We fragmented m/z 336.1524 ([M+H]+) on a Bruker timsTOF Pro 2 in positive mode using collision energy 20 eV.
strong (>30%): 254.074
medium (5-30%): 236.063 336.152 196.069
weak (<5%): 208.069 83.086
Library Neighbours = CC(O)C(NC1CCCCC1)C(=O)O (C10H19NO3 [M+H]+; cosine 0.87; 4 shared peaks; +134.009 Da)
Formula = C17H19F2N3O2
Smiles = O=C(COC1CCCCC1)Nc1cc(-c2c(F)cccc2F)[nH]n1
